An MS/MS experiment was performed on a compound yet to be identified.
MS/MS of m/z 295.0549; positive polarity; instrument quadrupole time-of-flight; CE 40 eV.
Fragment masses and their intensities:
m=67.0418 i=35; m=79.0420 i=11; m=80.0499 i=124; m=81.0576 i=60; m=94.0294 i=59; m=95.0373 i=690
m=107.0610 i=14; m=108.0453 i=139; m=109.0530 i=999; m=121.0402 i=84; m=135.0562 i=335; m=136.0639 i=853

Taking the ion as [M+H]+, the neutral mass is 295.0549 - 1.0073 = 294.0476 Da.
Elemental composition C13H11FN2O3S (+0.6 ppm, RDBE 9), picked from 67 formulas within 10 ppm.
The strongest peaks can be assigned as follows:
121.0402 C6H5N2O+, loss of C7H7FO2S
81.0576 C5H7N+, loss of C8H5FNO3S
80.0499 C5H6N+, loss of C8H6FNO3S
67.0418 C4H5N+, loss of C9H7FNO3S
The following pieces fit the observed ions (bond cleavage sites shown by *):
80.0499 *c1cccnc1*
So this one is 1-(2-fluorobenzenesulfonyl)-1H,2H,3H-pyrido[2,3-b][1,4]oxazine, C13H11FN2O3S, with SMILES O=S(=O)(c1ccccc1F)N1CCOc2ncccc21.
